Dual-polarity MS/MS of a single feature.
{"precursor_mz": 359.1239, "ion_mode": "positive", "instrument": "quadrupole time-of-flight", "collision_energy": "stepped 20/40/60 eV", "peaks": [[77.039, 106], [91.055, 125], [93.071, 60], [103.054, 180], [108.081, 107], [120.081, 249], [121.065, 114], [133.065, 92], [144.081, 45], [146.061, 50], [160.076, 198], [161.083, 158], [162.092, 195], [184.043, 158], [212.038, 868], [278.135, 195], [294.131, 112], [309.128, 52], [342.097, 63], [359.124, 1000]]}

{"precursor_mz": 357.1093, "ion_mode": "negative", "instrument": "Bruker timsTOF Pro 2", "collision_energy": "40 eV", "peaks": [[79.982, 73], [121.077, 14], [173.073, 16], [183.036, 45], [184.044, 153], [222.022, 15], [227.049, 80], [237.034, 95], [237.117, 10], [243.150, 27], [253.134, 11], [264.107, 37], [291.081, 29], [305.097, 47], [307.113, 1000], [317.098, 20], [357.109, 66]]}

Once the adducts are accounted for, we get 358.1166 from 359.1239 as [M+H]+, 358.1166 from 357.1093 as [M-H]-.
Q: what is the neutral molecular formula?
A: C16H20F2N2O3S
Q: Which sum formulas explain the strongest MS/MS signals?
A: from the [M-H]- precursor, 307.113 C15H19N2O3S-, 237.034 C10H9N2O3S-, 227.049 C9H11N2O3S-, 184.044 C8H10NO2S-, 79.982 H2NO2S-
Q: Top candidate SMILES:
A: Cc1cc(S(N)(=O)=O)cc(C(=O)N2CCC3(C)C(C2)C3(F)F)c1C
Q: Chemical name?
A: 3-{7,7-difluoro-6-methyl-3-azabicyclo[4.1.0]heptane-3-carbonyl}-4,5-dimethylbenzene-1-sulfonamide
